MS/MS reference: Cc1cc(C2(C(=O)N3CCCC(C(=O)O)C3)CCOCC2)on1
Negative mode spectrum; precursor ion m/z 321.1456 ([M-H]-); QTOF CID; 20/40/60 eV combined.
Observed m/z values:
30-100%: [166.0878 321.1443]
5-30%: [108.0465 136.0771 277.1544]
0-5%: [81.0220 122.0637]
CCS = 183.4
